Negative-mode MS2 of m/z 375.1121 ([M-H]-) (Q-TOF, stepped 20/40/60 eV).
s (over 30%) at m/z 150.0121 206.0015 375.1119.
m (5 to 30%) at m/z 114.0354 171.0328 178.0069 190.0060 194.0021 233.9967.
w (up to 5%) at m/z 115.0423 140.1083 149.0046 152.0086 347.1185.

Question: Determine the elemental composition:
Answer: C19H21ClN2O4
Question: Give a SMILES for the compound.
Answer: O=C(OCC(=O)N1CCOC2CCCCC21)c1cc2cc(Cl)ccc2[nH]1
Question: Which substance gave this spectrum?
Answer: 2-(octahydro-2H-1,4-benzoxazin-4-yl)-2-oxoethyl 5-chloro-1H-indole-2-carboxylate
